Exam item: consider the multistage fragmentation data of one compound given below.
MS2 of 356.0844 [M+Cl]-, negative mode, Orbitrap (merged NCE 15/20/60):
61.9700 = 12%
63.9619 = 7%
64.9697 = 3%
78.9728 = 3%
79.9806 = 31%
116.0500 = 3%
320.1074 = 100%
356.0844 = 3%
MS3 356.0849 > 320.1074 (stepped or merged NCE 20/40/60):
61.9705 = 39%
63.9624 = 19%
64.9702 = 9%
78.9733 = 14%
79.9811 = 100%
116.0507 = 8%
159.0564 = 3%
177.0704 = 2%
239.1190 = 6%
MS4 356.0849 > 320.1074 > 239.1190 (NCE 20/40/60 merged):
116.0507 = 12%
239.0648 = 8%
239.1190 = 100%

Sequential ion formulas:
C15H19ClN3O3S- -(ClH)-> C15H18N3O3S- -(H3NO2S)-> C15H15N2O-
Elemental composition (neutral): C15H19N3O3S. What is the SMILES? NS(=O)(=O)CC1CCCN(C(=O)c2cc3ccccc3[nH]2)C1.
